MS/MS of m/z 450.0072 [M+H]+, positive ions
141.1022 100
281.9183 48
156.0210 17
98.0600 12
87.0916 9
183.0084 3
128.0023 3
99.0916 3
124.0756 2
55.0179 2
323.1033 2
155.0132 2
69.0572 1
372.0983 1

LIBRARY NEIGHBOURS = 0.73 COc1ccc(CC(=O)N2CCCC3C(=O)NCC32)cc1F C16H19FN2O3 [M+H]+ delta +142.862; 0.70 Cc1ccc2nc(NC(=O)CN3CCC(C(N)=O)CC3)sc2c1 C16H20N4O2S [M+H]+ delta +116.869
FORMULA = C15H17ClIN3O3
GROUPS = amide; phenol; aniline nitrogen; benzene ring; piperazine; aryl chloride
SMILES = Ic1cc(NCC(=O)N2CCN(C(=O)C=C)CC2)c(O)cc1Cl
NAME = K-Ras(G12C) inhibitor 12
INSTRUMENT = Orbitrap ID-X
COLLISION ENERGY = NCE 30%
